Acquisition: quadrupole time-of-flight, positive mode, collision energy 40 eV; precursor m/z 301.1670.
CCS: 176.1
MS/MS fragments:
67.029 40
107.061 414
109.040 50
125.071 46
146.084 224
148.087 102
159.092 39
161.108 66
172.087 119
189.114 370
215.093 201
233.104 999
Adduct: [M+H]+
Neutral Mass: 300.1586
Fragments: 233.104 C11H13N4O2+; 215.093 C11H11N4O+; 189.114 C10H13N4+; 172.087 C10H10N3+; 146.084 C9H10N2+; 125.071 C6H9N2O+; 109.040 C5H5N2O+; 107.061 C6H7N2+
Formula: C16H20N4O2
Smiles: n1c(C)cc(C)nc1-n1cc(C(=O)OC2CCCC2)c(C)n1
Name: cyclopentyl 1-(4,6-dimethylpyrimidin-2-yl)-3-methyl-1H-pyrazole-4-carboxylate
